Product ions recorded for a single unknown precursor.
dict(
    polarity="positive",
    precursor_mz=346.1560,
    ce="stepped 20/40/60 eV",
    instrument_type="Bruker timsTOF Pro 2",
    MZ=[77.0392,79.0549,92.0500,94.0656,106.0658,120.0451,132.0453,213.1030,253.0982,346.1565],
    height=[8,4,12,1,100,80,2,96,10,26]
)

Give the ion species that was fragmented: [M+H]+
Which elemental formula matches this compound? C21H19N3O2
What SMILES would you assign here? O=C(CNc1ccccc1)Nc1ccc(C(=O)Nc2ccccc2)cc1
So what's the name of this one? N-phenyl-4-[2-(phenylamino)acetamido]benzamide
